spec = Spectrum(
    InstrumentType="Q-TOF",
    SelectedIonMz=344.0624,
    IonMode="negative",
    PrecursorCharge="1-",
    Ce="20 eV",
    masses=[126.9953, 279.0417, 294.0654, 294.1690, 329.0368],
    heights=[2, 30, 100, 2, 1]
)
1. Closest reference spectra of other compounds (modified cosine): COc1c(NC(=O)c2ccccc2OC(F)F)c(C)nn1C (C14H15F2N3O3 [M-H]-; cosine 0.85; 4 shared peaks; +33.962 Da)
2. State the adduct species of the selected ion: [M-H]-
3. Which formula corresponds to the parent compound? C14H14ClF2N3O3
4. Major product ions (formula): 294.0654 C13H13ClN3O3-, 279.0417 C12H10ClN3O3-
5. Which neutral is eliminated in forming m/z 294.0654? CF2
6. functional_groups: amide, methoxy, benzene ring, pyrazole, aryl chloride
7. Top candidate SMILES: COc1c(NC(=O)c2cc(Cl)ccc2OC(F)F)c(C)nn1C
8. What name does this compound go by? 5-chloro-2-(difluoromethoxy)-N-(5-methoxy-1,3-dimethyl-1H-pyrazol-4-yl)benzamide
